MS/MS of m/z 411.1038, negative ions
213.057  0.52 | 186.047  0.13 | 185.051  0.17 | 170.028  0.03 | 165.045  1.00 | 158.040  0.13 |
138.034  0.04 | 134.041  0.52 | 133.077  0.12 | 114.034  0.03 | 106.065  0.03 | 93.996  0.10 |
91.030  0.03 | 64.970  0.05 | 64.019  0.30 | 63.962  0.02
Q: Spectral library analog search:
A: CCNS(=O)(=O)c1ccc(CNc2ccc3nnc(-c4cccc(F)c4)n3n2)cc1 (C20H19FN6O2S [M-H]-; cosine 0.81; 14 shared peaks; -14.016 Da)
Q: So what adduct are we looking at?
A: [M-H]-
Q: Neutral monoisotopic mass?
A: 412.1118
Q: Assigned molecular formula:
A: C19H17FN6O2S
Q: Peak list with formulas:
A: 170.028 C7H8NO2S-; 93.996 CH4NO2S-; 64.970 HO2S-
Q: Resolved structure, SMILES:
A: CNS(=O)(=O)c1ccc(CNc2ccc3nnc(-c4ccccc4F)n3n2)cc1
Q: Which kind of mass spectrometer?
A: Orbitrap ID-X
Q: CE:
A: NCE 60%
